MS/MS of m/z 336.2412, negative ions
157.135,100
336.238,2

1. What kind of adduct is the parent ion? [M-H]-
2. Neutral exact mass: 337.2478
3. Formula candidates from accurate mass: C17H31N5O2 (+2.1 ppm), C15H36N3O3P (-2.8 ppm), C16H36ClN3O2 (-3.3 ppm), C22H31N3 (-9.8 ppm); 10 CHNOPSFCl formulas within 10 ppm
4. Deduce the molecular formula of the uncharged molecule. C17H31N5O2
5. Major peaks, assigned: 157.135 C8H17N2O-
6. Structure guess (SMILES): CCN(CC(=O)NC(C)(C)C)C(=O)NCc1c(C)nn(CC)c1C
7. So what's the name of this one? N-tert-butyl-2-[ethyl({[(1-ethyl-3,5-dimethyl-1H-pyrazol-4-yl)methyl]carbamoyl})amino]acetamide
8. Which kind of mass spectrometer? Bruker timsTOF Pro 2
9. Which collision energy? 20/40/60 eV combined
10. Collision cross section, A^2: 187.0
